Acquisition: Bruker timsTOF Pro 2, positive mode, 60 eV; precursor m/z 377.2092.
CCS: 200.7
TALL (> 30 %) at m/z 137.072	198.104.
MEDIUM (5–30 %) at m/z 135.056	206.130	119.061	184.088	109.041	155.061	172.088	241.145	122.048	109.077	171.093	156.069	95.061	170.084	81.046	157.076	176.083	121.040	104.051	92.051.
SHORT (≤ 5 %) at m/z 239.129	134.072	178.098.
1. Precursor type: [M+H]+
2. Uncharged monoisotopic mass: 376.2012
3. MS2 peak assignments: 206.130 C11H16N3O+; 198.104 C12H12N3+; 137.072 C7H9N2O+; 135.056 C7H7N2O+; 119.061 C7H7N2+
4. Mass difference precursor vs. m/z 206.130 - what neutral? C10H9N3
5. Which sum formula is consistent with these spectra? C21H24N6O
6. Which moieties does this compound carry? amide; aniline nitrogen; benzene ring; piperazine; pyrazole; pyrimidine
7. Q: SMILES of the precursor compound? CC(C)c1[nH]ncc1C(=O)N1CCN(c2ccnc(-c3ccccc3)n2)CC1
